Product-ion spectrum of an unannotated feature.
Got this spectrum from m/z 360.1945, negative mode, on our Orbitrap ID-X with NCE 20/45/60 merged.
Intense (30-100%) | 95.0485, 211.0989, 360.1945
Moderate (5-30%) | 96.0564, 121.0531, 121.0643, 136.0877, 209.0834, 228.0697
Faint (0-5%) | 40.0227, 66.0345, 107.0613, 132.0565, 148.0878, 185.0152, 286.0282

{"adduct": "[M-H]-", "neutral_mass": "361.2015", "precursor_ion": "C20H22N7-", "fragments": "211.0989 C12H11N4-; 209.0834 C12H9N4-; 148.0878 C8H10N3-; 136.0877 C7H10N3-; 121.0643 C6H7N3-; 107.0613 C6H7N2-; 96.0564 C4H6N3-; 95.0485 C4H5N3-", "formula": "C20H23N7", "rdbe": "13", "smiles": "Cc1nc(C2CCCN(c3nc(-c4cccnc4)nc4c3CCC4)C2)n[nH]1"}
